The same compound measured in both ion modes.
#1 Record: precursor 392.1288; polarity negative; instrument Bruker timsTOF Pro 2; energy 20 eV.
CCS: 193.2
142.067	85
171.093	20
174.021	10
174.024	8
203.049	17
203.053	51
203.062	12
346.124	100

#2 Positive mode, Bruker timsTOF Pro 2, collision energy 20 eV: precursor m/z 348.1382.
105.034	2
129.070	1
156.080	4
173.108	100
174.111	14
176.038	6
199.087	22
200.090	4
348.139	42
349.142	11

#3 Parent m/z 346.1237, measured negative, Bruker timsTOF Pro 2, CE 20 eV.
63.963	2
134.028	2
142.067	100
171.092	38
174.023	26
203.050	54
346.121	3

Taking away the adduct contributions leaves 347.1306 from 392.1288 as [M+HCOO]-, 347.1309 from 348.1382 as [M+H]+, 347.1310 from 346.1237 as [M-H]-.
Question: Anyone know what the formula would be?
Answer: C17H21N3O3S
Question: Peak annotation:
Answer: from the [M+H]+ precursor, 199.087 C12H11N2O+, 176.038 C6H10NO3S+, 173.108 C11H13N2+
Question: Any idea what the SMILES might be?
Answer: N#CC1CN(C(=O)NCC2CCCS2(=O)=O)CC1c1ccccc1
Question: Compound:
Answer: (3S,4R)-3-cyano-N-[(1,1-dioxo-1lambda6-thiolan-2-yl)methyl]-4-phenylpyrrolidine-1-carboxamide
